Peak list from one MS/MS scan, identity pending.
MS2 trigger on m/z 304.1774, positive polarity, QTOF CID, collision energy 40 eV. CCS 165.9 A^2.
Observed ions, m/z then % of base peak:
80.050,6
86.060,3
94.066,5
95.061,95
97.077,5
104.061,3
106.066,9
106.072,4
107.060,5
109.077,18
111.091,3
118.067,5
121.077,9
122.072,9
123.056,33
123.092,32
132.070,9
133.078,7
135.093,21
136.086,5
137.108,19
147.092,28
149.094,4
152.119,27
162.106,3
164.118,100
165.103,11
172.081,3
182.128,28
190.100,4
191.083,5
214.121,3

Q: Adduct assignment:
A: [M+H]+
Q: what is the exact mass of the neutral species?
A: 303.1695
Q: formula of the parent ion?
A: C15H22N5O2+
Q: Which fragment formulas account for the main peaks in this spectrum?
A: 182.128 C9H16N3O+; 164.118 C9H14N3+; 152.119 C8H14N3+; 147.092 C9H11N2+; 135.093 C8H11N2+; 123.092 C7H11N2+; 123.056 C6H7N2O+; 95.061 C5H7N2+
Q: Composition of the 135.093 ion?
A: C8H11N2+
Q: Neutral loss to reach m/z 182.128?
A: C6H6N2O
Q: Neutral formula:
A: C15H21N5O2
Q: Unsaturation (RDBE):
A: 8
Q: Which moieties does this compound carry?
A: amide; pyrazole
Q: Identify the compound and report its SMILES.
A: Cc1cc(CC(=O)NC2CCOC2c2cnn(C)c2C)n[nH]1
